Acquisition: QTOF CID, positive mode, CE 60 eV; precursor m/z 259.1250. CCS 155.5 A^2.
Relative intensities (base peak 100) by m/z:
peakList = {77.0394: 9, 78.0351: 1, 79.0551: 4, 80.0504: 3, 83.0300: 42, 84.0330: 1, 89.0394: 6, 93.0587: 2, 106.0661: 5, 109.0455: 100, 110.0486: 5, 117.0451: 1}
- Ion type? [M+H]+
- From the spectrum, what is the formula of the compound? C15H15FN2O
- Structural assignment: O=C(NCc1ccccc1F)c1[nH]ccc1C1CC1
